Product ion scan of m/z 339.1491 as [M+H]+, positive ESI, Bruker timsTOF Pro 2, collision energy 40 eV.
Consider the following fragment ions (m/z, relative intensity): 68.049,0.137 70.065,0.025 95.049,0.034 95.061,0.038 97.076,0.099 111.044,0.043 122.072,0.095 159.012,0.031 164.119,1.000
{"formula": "C15H22N4O3S", "smiles": "Cc1cc(S(=O)(=O)NC2CCCn3nc(C(C)C)nc32)c(C)o1"}
